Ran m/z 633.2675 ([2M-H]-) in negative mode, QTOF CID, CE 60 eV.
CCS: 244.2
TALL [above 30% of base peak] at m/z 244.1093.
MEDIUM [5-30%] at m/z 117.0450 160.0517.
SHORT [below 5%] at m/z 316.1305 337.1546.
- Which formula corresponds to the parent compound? C16H19N3O4
- Can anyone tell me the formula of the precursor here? C32H37N6O8-
- Propose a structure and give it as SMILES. O=C(O)CCN(CC1CCCO1)C(=O)c1ccc2[nH]ncc2c1
